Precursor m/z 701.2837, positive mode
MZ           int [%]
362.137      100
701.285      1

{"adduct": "[2M+Na]+", "formula": "C20H21NO4", "instrument": "Bruker timsTOF Pro 2", "collision_energy": "20 eV", "ccs": "266.8"}
